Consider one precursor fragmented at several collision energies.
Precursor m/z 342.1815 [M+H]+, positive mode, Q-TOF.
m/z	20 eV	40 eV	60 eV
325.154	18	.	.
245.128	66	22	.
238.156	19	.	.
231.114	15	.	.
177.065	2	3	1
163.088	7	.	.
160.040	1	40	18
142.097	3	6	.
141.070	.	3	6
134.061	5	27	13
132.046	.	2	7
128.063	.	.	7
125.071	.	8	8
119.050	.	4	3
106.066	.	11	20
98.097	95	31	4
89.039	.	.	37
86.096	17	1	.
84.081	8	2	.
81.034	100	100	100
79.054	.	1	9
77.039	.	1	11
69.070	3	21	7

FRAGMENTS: 325.154 C19H21N2O3+; 245.128 C14H17N2O2+; 231.114 C13H15N2O2+; 160.040 C9H6NO2+; 134.061 C8H8NO+; 106.066 C7H8N+; 89.039 C7H5+; 86.096 C5H12N+
FORMULA: C19H23N3O3
NAME: 3-({[(cyclobutylmethyl)carbamoyl]amino}methyl)-N-[(furan-2-yl)methyl]benzamide
SMILES: O=C(NCc1cccc(C(=O)NCc2ccco2)c1)NCC1CCC1
